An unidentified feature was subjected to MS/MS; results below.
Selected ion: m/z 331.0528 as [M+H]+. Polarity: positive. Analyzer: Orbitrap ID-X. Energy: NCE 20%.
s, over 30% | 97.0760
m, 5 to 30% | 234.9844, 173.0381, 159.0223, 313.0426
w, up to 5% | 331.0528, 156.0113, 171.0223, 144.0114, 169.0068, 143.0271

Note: [M+H]+ assumed; M = 331.0528 - 1.0073 = 330.0455 Da.
Even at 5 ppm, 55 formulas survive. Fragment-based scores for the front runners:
C11H14N4O4S2 -0.4 ppm, 100%
C10H16ClFN2O5S +0.8 ppm, 100%
C9H8F2N8O2S -1.1 ppm, 100%
C11H11F5N2O2S -1.9 ppm, 100%
Result: C11H14N4O4S2 (-0.4 ppm, RDBE 7). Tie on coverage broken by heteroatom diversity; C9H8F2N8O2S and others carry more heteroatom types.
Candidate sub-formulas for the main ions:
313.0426 C11H13N4O3S2+, loss of water (H2O)
234.9844 C6H7N2O4S2+, loss of C5H8N2
173.0381 C6H9N2O2S+, loss of C5H6N2O2S
159.0223 C5H7N2O2S+, loss of C6H8N2O2S
97.0760 C5H9N2+, loss of C6H6N2O4S2
Substructure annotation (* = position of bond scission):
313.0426 *C(=O)c1csc(CCNS(=O)(=O)c2c(C)n[nH]c2C)n1
234.9844 *S(=O)(=O)NCCc1nc(C(=O)O)cs1
173.0381 *NCCc1nc(C(=O)O)cs1
159.0223 *S(=O)(=O)c1c(C)n[nH]c1C
What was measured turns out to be Cc1n[nH]c(C)c1S(=O)(=O)NCCc1nc(C(=O)O)cs1, i.e. C11H14N4O4S2.
